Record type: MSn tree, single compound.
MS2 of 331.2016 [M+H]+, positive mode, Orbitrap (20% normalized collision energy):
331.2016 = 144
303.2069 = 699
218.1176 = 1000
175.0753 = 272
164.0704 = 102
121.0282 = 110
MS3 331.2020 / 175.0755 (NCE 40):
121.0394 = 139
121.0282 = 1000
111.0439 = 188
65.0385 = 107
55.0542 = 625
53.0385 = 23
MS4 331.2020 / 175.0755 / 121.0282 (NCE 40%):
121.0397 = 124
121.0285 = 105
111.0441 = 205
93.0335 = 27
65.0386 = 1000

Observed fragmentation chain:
C19H27N2O3+, minus C8H16N2O gives C11H11O2+, minus C4H6 gives C7H5O2+
FORMULA	C19H26N2O3
SMILES	CC(C)CC1C(=O)NCCN1C(=O)c1ccc(OCC2CC2)cc1
